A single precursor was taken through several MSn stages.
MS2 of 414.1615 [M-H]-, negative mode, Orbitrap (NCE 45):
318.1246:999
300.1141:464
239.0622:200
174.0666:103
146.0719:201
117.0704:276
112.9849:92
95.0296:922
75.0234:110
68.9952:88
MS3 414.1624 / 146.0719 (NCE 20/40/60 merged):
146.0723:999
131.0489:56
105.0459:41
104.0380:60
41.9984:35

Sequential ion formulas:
C25H21FN3O2-, minus C17H13FO2 gives C8H8N3-
- Identify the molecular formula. C25H22FN3O2
- Structural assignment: CC(=NNC(=O)C1CC1c1ccccc1)c1cccc(NC(=O)c2ccccc2F)c1
- Compound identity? 2-fluoro-N-(3-{N-[(2-phenylcyclopropyl)carbonyl]ethanehydrazonoyl}phenyl)benzamide
